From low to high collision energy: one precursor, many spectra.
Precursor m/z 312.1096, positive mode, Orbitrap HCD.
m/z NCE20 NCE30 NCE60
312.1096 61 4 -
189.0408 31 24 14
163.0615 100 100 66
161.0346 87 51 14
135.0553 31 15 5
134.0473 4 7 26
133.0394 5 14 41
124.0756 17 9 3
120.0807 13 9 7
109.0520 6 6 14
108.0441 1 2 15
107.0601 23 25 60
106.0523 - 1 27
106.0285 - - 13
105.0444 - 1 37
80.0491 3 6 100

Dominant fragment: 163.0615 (C7H7N4O+) at low energy, 80.0491 (C5H6N+) at high energy.
What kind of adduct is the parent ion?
[M+H]+
Exercise: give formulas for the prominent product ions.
189.0408 C8H5N4O2+, 163.0615 C7H7N4O+, 135.0553 C7H7N2O+, 134.0473 C7H6N2O+, 133.0394 C7H5N2O+, 124.0756 C7H10NO+, 108.0441 C6H6NO+, 107.0601 C6H7N2+
What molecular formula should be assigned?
C15H13N5O3
Structural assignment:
c1(NC(=O)Nc2ccc3[nH]nnc(=O)c3c2)ccc(OC)cc1
